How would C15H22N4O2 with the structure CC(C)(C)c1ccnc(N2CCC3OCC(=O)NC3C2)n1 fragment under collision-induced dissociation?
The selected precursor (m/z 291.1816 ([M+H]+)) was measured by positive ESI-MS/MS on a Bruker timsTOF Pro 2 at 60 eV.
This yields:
94.066[17]
95.074[12]
119.061[12]
120.069[12]
134.072[43]
148.088[34]
149.095[28]
160.088[24]
164.119[25]
174.103[39]
186.103[100]
188.119[16]
189.126[11]
200.119[66]
204.113[11]
